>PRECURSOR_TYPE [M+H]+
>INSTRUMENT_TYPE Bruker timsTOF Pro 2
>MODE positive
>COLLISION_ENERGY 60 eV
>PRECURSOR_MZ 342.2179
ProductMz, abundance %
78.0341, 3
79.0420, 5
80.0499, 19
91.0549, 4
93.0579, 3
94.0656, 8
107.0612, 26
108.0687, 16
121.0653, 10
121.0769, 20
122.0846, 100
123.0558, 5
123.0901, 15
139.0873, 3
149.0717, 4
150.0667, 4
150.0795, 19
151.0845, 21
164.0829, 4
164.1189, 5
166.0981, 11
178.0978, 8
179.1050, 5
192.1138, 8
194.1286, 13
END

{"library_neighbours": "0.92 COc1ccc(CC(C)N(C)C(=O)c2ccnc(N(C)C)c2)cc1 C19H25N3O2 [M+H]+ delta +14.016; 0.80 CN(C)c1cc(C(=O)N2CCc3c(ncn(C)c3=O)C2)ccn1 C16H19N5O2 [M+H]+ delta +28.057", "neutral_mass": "341.2103", "formula": "C20H27N3O2", "fragments": "150.0795 C8H10N2O+; 122.0846 C7H10N2+; 121.0769 C7H9N2+; 107.0612 C6H7N2+; 80.0499 C5H6N+", "diagnostic_ions": "121.0653 = methoxybenzyl", "rdbe": "9", "smiles": "C(C)N(C(=O)c1ccnc(N(C)C)c1)C(C)Cc1ccc(OC)cc1", "name": "2-(dimethylamino)-N-ethyl-N-[1-(4-methoxyphenyl)propan-2-yl]pyridine-4-carboxamide"}
